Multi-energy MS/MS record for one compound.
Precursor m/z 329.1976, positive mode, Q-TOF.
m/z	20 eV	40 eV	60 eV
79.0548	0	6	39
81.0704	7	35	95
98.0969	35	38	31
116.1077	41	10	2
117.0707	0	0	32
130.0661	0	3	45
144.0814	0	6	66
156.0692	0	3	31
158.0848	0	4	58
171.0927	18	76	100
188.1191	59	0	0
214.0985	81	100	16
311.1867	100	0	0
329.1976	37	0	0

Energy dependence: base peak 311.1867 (C18H23N4O+) at low CE -> 171.0927 (C11H11N2+) at high CE.
Adduct	[M+H]+
Fragments	311.1867 C18H23N4O+, 214.0985 C12H12N3O+, 188.1191 C11H14N3+, 171.0927 C11H11N2+, 158.0848 C10H10N2+, 156.0692 C10H8N2+, 130.0661 C9H8N+, 116.1077 C6H14NO+
Formula	C18H24N4O2
Smiles	O=C(NCCc1ccc(-n2cccn2)cc1)NCC1CCCC1O
